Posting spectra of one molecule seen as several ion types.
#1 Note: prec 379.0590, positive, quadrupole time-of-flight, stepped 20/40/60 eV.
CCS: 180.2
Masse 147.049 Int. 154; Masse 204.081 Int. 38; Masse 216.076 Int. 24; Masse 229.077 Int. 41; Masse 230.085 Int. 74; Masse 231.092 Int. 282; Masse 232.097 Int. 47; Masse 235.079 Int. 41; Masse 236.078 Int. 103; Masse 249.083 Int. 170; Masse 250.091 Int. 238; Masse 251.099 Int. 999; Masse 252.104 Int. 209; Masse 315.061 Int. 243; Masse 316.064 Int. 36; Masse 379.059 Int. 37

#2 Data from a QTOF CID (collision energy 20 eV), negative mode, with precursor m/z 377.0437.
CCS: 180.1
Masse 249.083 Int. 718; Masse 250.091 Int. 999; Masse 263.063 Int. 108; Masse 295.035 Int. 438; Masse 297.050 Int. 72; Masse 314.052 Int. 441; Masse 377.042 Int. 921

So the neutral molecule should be 378.0517 from 379.0590 as [M+H]+; 378.0510 from 377.0437 as [M-H]-.
Question: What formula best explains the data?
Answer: C17H15FN2O3S2
Question: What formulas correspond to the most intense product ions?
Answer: from the [M-H]- precursor, 314.052 C16H11FN2O2S-; 297.050 C16H10FN2OS-; 295.035 C16H8FN2OS-
Question: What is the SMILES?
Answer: CS(=O)Cc1ccccc1NS(=O)(=O)c1ccc(F)c2ncccc12
Question: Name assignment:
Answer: 8-fluoro-N-[2-(methanesulfinylmethyl)phenyl]quinoline-5-sulfonamide
